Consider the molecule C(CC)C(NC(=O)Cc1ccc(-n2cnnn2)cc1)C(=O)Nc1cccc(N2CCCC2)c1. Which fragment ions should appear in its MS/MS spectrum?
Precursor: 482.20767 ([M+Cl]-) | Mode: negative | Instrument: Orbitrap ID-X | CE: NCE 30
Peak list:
m/z & norm. int. & label \\
122.06065 & 35 & C7H8NO- \\
129.04535 & 34 & C8H5N2- \\
157.04010 & 176 &  \\
159.06699 & 86 &  \\
185.04616 & 246 &  \\
213.10283 & 84 & C13H13N2O- \\
256.10861 & 73 &  \\
260.17621 & 474 & C15H22N3O- \\
284.11466 & 281 & C14H14N5O2- \\
286.15552 & 999 &  \\
418.22565 & 90 &  \\
446.23160 & 80 & C24H28N7O2- \\
